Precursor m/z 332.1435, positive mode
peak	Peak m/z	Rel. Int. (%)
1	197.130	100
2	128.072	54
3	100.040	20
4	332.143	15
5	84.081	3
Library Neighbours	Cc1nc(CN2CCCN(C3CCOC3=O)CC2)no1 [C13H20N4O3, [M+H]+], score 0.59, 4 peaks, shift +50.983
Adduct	[M+H]+
Formula	C17H21N3O2S
Precursor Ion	C17H22N3O2S+
Smiles	c1ccc2sc(C3CCCN3CCCN3CCOC3=O)nc2c1
Instrument	Bruker timsTOF Pro 2
Collision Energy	20/40/60 eV combined
Ccs	173.7
